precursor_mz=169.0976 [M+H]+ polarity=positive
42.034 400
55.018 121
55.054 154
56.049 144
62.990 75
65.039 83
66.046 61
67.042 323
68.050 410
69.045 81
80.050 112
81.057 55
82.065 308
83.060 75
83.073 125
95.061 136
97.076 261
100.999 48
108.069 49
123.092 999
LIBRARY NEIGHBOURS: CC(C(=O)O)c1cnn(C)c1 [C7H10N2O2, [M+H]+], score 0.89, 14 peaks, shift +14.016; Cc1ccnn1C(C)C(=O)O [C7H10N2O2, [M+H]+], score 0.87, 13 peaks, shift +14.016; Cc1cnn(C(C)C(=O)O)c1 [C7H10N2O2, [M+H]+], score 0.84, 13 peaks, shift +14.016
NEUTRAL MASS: 168.0899
FORMULA: C8H12N2O2
RDBE: 4
SMILES: Cc1n[nH]c(C)c1C(C)C(=O)O
NAME: 2-(3,5-dimethyl-1H-pyrazol-4-yl)propanoic acid
INSTRUMENT: Orbitrap ID-X
COLLISION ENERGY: NCE 60%
